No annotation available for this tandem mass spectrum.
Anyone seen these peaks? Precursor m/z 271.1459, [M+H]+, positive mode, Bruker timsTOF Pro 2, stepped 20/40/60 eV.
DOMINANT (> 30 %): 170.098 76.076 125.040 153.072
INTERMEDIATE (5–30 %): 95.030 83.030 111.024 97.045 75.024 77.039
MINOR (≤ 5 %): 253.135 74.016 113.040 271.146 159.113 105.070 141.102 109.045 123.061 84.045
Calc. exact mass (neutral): 270.1380
How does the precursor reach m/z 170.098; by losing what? C4H7NO2
So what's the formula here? C13H19FN2O3
What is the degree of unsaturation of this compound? 5
Substructure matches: alcohol; urea; benzene ring; aryl fluoride
Can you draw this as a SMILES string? CC(COc1ccc(F)cc1)NC(=O)NCC(C)O
Compound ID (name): 1-[1-(4-fluorophenoxy)propan-2-yl]-3-[(2R)-2-hydroxypropyl]urea
